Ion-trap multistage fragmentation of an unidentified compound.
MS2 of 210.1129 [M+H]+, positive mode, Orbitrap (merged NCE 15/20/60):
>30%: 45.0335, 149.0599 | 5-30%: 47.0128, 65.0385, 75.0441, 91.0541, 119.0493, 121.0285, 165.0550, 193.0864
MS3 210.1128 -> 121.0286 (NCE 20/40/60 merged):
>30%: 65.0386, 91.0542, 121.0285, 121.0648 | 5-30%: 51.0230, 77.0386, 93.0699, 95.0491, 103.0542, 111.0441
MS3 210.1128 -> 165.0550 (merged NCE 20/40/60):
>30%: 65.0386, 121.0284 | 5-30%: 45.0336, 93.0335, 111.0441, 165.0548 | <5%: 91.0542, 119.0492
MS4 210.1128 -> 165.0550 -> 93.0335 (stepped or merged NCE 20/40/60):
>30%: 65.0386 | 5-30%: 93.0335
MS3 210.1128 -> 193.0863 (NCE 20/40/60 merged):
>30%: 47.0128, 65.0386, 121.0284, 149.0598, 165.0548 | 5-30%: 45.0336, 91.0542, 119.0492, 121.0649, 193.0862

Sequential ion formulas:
C11H16NO3+ -(C4H11NO)-> C7H5O2+
C11H16NO3+ -(C2H7N)-> C9H9O3+ -(C3H4O2)-> C6H5O+
C11H16NO3+ -(H3N)-> C11H13O3+
Formula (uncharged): C11H15NO3. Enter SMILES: CCOCCOc1ccccc1C(N)=O. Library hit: Etosalamide.
